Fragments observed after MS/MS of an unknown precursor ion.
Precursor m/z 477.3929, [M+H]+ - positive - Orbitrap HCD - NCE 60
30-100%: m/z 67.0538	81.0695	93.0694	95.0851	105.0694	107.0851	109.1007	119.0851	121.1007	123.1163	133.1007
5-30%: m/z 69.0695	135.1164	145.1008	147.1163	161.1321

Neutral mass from [M+H]+: 477.3929 - 1.0073 = 476.3856 Da.
Of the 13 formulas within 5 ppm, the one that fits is C30H52O4 (-2.0 ppm, RDBE 5).
Annotated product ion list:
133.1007 C10H13+, loss of C20H40O4
123.1163 C9H15+, loss of C21H38O4
119.0851 C9H11+, loss of C21H42O4
109.1007 C8H13+, loss of C22H40O4
107.0851 C8H11+, loss of C22H42O4
95.0851 C7H11+, loss of C23H42O4
81.0695 C6H9+, loss of C24H44O4
The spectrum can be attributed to Panaxatriol, C30H52O4, CC1(C)CCCC(C)(C2CCC3(C)C2C(O)CC2C4(C)CCC(O)C(C)(C)C4C(O)CC23C)O1.
Closely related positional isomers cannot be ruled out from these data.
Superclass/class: Terpene glycosides
